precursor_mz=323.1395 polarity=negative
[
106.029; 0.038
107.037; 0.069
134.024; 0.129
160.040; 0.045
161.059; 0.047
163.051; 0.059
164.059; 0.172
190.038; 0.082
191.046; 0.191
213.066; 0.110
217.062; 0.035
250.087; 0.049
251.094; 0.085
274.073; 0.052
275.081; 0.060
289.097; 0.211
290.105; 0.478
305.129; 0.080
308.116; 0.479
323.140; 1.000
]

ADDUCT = [M-H]-
FORMULA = C19H20N2O3
NEUTRAL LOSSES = CH3 (a methyl radical) to 308.116
NAME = 5-methoxy-N-methyl-2-(2-phenylcyclopropaneamido)benzamide
SMILES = CNC(=O)c1cc(OC)ccc1NC(=O)C1CC1c1ccccc1
INSTRUMENT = Bruker timsTOF Pro 2
COLLISION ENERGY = stepped 20/40/60 eV
CCS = 196.0
